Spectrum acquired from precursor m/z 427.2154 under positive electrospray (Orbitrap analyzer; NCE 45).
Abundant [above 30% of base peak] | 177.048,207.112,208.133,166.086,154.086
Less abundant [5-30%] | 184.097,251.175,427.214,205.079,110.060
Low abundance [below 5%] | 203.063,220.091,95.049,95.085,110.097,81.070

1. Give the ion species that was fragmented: [M+H]+
2. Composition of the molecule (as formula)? C23H30N4O2S
3. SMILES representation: O=C1C2CCCCC2C(=O)N1CCCCN1CCN(c2nsc3ccccc23)CC1
4. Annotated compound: Perospirone
